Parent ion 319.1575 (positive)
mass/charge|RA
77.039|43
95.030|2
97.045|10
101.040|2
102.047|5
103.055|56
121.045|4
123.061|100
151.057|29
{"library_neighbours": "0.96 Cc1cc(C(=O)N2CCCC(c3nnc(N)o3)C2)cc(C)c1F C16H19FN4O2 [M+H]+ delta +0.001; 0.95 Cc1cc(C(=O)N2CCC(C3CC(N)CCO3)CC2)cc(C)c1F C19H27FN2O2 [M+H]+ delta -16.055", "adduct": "[M+H]+", "neutral_mass": "318.1492", "formula": "C16H19FN4O2", "precursor_ion": "C16H20FN4O2+", "smiles": "Cc1cc(C(=O)N2CCC(c3nnc(N)o3)CC2)cc(C)c1F", "instrument": "Bruker timsTOF Pro 2", "collision_energy": "60 eV", "ccs": "176.5"}
